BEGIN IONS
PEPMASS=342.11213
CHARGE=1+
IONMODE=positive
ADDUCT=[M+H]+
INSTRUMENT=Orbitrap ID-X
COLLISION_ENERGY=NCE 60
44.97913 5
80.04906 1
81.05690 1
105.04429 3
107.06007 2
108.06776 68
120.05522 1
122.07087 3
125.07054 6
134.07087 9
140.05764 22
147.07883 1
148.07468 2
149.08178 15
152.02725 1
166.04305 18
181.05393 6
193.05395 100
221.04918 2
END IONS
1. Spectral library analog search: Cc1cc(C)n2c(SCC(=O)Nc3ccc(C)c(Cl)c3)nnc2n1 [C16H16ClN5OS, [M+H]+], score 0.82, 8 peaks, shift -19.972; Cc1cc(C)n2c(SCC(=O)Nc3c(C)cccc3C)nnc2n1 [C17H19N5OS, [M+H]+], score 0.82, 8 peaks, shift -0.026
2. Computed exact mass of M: 341.1059
3. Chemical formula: C15H15N7OS
4. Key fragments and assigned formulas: 193.05395 C8H9N4S+, 181.05393 C7H9N4S+, 166.04305 C7H8N3S+, 149.08178 C7H9N4+, 134.07087 C7H8N3+
5. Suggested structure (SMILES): Cc1cc(C)n2nc(SCC(=O)NN=Cc3cccnc3)nc2n1
